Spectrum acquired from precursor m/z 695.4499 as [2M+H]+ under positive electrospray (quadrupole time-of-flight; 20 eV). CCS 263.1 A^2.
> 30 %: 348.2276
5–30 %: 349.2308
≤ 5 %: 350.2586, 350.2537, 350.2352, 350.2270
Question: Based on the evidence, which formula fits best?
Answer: C19H29N3O3
Question: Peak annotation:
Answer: 348.2276 C19H30N3O3+
Question: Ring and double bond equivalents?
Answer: 7
